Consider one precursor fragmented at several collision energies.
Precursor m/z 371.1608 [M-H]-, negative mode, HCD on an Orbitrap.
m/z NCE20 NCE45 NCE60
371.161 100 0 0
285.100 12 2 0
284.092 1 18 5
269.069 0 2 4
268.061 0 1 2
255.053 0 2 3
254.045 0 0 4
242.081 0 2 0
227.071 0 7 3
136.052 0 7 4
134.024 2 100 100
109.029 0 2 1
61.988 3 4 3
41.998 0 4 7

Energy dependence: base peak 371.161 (C20H23N2O5-) at low CE -> 134.024 (C7H4NO2-) at high CE.
{"formula": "C20H24N2O5", "smiles": "COc1cc(C(=O)Nc2cccc(OCC(=O)N(C)C)c2)cc(OC)c1C"}
